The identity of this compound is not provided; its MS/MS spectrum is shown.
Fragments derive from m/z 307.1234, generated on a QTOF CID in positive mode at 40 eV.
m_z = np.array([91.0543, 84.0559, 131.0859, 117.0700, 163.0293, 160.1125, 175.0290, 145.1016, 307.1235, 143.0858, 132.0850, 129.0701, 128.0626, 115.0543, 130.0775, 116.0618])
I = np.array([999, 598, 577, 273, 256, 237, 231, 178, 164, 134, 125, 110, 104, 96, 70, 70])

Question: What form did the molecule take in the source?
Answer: [M+H]+
Question: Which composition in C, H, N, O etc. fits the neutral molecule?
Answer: C14H18N4O2S
Question: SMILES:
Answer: S(=O)(=O)(c1nncn1C)N1CCC(Cc2ccccc2)C1
